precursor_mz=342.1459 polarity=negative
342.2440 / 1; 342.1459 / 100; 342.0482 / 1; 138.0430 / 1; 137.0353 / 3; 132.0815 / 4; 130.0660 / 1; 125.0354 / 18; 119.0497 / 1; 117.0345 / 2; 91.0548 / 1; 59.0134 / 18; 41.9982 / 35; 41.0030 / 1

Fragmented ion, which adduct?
[M-H]-
Top-ranked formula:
C18H21N3O4
From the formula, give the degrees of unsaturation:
10
Inferred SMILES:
Cc1[nH]c(=O)[nH]c(=O)c1CCC(=O)N1CCOCC1c1ccccc1
Which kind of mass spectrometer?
Orbitrap ID-X, MSn scans merged into one pseudo-MS2
Energy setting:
merged NCE 20/40/45/60
